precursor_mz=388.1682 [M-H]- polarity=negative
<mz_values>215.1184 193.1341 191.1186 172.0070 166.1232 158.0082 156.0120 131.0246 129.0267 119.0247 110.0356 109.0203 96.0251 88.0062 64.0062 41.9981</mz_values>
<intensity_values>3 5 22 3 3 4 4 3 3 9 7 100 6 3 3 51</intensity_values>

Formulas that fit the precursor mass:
C17H29Cl2N5O (+1.4 ppm), C17H25F2N3O5 (-1.9 ppm), C16H23N9OS (+2.2 ppm), C19H29ClFNO4 (-3.7 ppm); 47 CHNOPSFCl formulas within 5 ppm
Formula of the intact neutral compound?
C17H25F2N3O5
Tentative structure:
CCCC(CCC)C(=O)Nc1ccn(C2OC(CO)C(O)C2(F)F)c(=O)n1
MS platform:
Orbitrap ID-X
CE:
NCE 60%
